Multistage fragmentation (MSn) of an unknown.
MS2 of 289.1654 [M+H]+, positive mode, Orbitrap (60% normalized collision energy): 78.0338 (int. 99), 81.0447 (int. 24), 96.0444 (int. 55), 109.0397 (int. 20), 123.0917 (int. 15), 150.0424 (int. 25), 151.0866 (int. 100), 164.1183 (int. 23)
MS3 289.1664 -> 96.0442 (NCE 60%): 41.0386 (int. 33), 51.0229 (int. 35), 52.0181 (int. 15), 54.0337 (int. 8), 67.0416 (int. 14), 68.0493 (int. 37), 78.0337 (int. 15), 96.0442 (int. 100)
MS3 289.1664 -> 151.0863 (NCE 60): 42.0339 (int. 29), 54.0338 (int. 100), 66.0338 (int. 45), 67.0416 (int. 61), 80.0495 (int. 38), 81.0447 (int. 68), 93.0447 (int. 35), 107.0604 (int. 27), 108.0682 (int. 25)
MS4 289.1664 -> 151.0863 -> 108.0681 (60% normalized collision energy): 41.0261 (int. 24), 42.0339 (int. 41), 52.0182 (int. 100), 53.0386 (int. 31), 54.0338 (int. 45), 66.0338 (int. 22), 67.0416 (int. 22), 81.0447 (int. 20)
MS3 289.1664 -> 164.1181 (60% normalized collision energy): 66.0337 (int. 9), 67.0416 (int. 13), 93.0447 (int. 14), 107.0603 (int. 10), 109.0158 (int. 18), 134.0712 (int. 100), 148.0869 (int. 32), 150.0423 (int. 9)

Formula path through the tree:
C15H21N4O2+ -(C10H15N3O)-> C5H6NO+
C15H21N4O2+ -(C7H10N2O)-> C8H11N2O+ -(C2H3O)-> C6H8N2+
C15H21N4O2+ -(C6H7NO2)-> C9H14N3+
{"formula": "C15H20N4O2", "smiles": "c1(C(=O)N(C)c2ncccc2OC)cc(C(C)C)nn1C"}
